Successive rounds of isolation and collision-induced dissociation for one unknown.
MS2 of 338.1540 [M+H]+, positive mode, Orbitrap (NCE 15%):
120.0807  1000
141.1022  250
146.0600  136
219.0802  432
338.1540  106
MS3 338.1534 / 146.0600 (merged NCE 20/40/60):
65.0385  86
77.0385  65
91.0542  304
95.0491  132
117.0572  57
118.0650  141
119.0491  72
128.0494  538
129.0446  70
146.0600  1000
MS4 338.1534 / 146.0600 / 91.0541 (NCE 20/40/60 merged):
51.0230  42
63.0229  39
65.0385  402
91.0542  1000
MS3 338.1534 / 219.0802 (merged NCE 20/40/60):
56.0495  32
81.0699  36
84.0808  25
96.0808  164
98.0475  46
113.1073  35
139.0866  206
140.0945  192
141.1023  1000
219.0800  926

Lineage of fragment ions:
C16H24N3O3S+, minus C7H16N2O2S gives C9H8NO+, minus C2HNO gives C7H7+
formula: C16H23N3O3S
smiles: CS(=O)(=O)NCC1CCCCN1C(=O)N1CCc2ccccc21
